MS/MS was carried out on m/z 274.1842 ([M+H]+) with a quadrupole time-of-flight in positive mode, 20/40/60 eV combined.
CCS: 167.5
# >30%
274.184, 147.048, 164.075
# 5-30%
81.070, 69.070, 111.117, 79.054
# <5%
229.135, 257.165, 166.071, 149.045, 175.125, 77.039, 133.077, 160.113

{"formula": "C14H27NO2S", "smiles": "CC1CCC(NCC2CCS(=O)(=O)CC2)CC1C"}
